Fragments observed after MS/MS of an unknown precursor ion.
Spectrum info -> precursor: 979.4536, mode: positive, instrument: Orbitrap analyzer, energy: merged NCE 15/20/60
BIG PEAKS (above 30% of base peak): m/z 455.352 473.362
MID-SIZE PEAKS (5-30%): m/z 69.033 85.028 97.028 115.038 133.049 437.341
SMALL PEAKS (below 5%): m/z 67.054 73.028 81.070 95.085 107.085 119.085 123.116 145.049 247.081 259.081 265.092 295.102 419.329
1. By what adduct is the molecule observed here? [M+H]+
2. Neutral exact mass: 978.4494
3. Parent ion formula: C46H75O20S+
4. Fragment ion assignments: 473.362 C30H49O4+; 455.352 C30H47O3+; 437.341 C30H45O2+
5. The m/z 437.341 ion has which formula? C30H45O2+
6. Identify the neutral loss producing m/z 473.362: C16H26O16S
7. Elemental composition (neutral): C46H74O20S
8. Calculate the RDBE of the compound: 10
9. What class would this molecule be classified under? Prenol lipids
10. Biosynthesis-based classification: Terpenoids > Triterpenoids > Dammarane and Protostane triterpenoids
11. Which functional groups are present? alcohol; sulfate ester; glycoside; steroid-type tetracycle
12. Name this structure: Bacopaside I
13. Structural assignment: CC(C)=CC1COC23CC4(CO2)C(CCC2C5(C)CCC(OC6OCC(O)C(OC7OC(COS(=O)(=O)O)C(O)C(O)C7O)C6OC6OC(CO)C(O)C6O)C(C)(C)C5CCC24C)C3C1(C)O
